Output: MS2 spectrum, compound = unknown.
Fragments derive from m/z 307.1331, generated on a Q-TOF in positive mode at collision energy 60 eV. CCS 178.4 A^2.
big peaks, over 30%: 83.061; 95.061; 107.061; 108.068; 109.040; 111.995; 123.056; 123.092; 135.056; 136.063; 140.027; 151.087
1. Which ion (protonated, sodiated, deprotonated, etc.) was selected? [M+H]+
2. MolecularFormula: C15H19ClN4O
3. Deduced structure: Cc1n[nH]c(C(C)C)c1C(=O)NC(C)c1ccc(Cl)cn1
